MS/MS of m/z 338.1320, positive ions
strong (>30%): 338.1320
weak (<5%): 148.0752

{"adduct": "[M+H]+", "candidate_formulas": "C19H19N3OS (-0.5 ppm), C14H19F4N3S (+3.4 ppm), C21H20ClNO (+4.1 ppm); 28 CHNOPSFCl formulas within 5 ppm", "formula": "C19H19N3OS", "groups": "amide, aniline nitrogen, benzene ring, pyridine, thiophene", "smiles": "CN(C)c1cccc(C(=O)NCc2cncc(-c3cccs3)c2)c1", "instrument": "Orbitrap ID-X", "collision_energy": "NCE 20"}
